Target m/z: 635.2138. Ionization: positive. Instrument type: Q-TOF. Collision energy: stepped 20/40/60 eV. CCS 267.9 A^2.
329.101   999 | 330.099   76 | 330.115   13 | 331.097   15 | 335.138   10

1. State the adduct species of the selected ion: [2M+Na]+
2. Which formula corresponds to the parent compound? C17H14N4O2
